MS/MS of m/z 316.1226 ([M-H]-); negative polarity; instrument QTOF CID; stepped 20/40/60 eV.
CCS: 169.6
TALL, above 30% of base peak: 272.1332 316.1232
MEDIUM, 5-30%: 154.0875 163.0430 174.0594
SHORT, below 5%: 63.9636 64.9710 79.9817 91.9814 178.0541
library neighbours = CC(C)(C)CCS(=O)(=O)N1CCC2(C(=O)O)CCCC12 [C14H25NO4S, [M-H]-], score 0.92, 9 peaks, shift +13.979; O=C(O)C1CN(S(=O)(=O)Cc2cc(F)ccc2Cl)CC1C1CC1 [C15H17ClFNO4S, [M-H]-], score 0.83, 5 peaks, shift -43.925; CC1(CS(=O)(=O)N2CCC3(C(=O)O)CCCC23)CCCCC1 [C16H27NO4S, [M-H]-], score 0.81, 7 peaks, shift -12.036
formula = C14H23NO5S
precursor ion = C14H22NO5S-
fragments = 272.1332 C13H22NO3S-; 178.0541 C6H12NO3S-; 174.0594 C7H12NO2S-; 163.0430 C6H11O3S-; 154.0875 C8H12NO2-; 91.9814 CH2NO2S-
smiles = C(C1CCOCC1)S(=O)(=O)N1CC2CCCC2(C(=O)O)C1
